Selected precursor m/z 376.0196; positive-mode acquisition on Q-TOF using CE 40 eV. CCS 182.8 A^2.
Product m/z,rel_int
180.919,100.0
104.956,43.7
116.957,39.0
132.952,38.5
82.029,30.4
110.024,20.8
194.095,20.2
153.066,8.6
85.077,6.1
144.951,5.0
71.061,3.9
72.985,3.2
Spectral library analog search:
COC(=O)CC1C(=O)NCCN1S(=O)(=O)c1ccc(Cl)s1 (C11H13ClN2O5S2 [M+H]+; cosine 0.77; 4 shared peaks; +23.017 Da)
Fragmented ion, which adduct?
[M+H]+
Empirical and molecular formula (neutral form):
C13H14ClN3O4S2
Best-matching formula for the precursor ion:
C13H15ClN3O4S2+
Write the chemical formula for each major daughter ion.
180.919 C4H2ClO2S2+; 153.066 C7H9N2O2+; 110.024 C5H4NO2+; 85.077 C4H9N2+; 82.029 C4H4NO+
Tentative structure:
Cc1cc(C(=O)N2CCN(S(=O)(=O)c3ccc(Cl)s3)CC2)on1
